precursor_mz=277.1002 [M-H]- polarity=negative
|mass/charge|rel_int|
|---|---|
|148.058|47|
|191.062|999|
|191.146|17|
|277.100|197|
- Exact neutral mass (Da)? 278.1067
- Candidate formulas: C14H15FN2O3 (+2.9 ppm), C12H17F3N2S (+3.7 ppm), C13H20ClFO3 (-3.7 ppm), C14H18N2O2S (-5.1 ppm), C9H15F5N2O2 (+7.6 ppm); 29 CHNOPSFCl formulas within 10 ppm
- Deduce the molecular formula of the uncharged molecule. C14H15FN2O3
- Identify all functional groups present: carboxylic acid, amide, benzene ring, indole, aryl fluoride
- What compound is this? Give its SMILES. [nH]1c(C(=O)NCC(C)C(=O)O)cc2c(C)cc(F)cc12
- So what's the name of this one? 3-[(6-fluoro-4-methyl-1H-indol-2-yl)formamido]-2-methylpropanoic acid
- Which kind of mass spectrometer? Bruker timsTOF Pro 2
- Collision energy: 20 eV
- CCS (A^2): 164.6
